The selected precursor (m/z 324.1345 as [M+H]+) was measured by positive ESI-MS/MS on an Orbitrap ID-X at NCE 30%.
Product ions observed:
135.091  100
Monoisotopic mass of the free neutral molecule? 323.1270. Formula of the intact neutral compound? C18H17N3O3. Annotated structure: Cn1nc(CNC(=O)c2cc(=O)c3ccccc3o2)cc1C1CC1.
